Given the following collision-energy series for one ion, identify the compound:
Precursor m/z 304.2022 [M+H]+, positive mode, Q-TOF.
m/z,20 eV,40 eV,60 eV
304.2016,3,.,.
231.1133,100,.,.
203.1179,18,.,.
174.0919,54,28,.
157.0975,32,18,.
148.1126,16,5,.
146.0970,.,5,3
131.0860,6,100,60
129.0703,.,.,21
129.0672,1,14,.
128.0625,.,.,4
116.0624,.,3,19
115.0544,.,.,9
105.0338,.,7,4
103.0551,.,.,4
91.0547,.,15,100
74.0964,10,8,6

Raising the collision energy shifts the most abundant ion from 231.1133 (C13H15N2O2+) to 91.0547 (C7H7+).
FORMULA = C17H25N3O2
SMILES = CCN(CC)C(=O)CNC(=O)N1CCC(c2ccccc2)C1
